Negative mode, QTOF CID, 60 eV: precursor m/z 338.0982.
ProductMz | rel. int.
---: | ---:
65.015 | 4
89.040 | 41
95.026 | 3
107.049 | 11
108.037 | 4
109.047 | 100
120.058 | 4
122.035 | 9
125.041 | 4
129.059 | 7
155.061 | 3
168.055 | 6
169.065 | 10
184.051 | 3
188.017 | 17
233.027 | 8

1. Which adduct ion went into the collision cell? [M-H]-
2. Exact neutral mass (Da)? 339.1053
3. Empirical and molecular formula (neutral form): C15H18FN3O3S
4. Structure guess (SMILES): Cc1ccc(S(=O)(=O)Nc2ccnn2C2CCCOC2)c(F)c1
